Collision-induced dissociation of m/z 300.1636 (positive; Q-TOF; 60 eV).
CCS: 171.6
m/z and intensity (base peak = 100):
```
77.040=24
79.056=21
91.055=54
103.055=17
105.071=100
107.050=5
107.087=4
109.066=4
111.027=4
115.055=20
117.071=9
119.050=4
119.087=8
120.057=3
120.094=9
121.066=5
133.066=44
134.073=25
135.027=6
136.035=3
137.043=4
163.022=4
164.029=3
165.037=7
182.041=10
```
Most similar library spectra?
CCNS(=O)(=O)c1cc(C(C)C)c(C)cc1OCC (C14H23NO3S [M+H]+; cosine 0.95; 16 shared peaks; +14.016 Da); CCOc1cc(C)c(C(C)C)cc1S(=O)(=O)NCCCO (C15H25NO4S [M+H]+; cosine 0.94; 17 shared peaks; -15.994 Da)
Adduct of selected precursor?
[M+H]+
Candidate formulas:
C12H26FNO4S (-1.1 ppm), C15H25NO3S (+2.7 ppm), C13H27F2NS2 (+3.4 ppm), C12H24ClF2N3O (-4.3 ppm); 18 CHNOPSFCl formulas within 10 ppm
Based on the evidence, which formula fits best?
C15H25NO3S
Major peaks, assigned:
182.041 C9H10O2S+; 134.073 C9H10O+; 133.066 C9H9O+; 115.055 C9H7+; 105.071 C8H9+; 103.055 C8H7+; 91.055 C7H7+; 77.040 C6H5+
Loss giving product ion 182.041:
C6H16NO
Hallmark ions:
91.055 = benzyl/tropylium; 77.040 = phenyl
Q: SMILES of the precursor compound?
CCOc1cc(C)c(C(C)C)cc1S(=O)(=O)NC(C)C
